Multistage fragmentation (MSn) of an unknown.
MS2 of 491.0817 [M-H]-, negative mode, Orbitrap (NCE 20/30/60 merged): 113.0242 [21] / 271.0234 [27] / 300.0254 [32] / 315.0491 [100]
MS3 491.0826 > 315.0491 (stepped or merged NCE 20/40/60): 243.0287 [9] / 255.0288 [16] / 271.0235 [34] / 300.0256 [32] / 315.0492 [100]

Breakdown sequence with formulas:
C22H19O13- -(C6H8O6)-> C16H11O7-
formula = C22H20O13
name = Isorhamnetin 3-glucuronide
smiles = COc1cc(-c2oc3cc(O)cc(O)c3c(=O)c2OC2OC(C(=O)O)C(O)C(O)C2O)ccc1O
